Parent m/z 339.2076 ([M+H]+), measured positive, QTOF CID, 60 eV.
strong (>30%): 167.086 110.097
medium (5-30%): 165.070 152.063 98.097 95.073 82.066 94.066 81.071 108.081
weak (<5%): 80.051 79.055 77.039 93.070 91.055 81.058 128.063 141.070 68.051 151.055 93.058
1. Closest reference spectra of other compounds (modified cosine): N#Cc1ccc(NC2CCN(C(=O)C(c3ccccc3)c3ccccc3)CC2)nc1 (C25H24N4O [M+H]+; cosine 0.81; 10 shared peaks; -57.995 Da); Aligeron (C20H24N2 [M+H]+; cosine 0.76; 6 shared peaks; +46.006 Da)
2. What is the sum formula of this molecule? C21H26N2O2
3. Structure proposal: CC(NC(=O)Cc1ccc(-c2ccccc2)cc1)C1(O)CCNCC1
